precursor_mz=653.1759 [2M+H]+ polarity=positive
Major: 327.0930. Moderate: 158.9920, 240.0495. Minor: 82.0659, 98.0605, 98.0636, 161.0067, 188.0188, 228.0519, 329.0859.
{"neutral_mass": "326.0849", "formula": "C13H15FN4O3S", "groups": "alcohol, sulfonamide, benzene ring, pyrrolidine, aryl fluoride", "smiles": "O=S(=O)(c1ccccc1F)N1CCC(O)(Cn2ccnn2)C1", "instrument": "Bruker timsTOF Pro 2", "collision_energy": "20/40/60 eV combined", "ccs": "229.5"}
